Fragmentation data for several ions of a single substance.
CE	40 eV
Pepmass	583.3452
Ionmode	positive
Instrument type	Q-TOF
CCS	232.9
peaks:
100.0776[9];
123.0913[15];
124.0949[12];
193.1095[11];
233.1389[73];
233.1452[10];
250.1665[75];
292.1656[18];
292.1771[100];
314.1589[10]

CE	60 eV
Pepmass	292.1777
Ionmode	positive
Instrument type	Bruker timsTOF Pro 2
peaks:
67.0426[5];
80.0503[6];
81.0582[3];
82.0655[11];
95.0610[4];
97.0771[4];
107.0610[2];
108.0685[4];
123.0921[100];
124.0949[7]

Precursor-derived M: 291.1690 from 583.3452 as [2M+H]+; 291.1704 from 292.1777 as [M+H]+.
From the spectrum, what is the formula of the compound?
C14H21N5O2
Peak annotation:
from the [M+H]+ precursor, 123.0921 C7H11N2+, 95.0610 C5H7N2+, 82.0655 C5H8N+, 80.0503 C5H6N+, 67.0426 C4H5N+
Best-matching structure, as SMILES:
CC(=O)NC(C)(C)c1noc(C(C)c2c(C)n[nH]c2C)n1
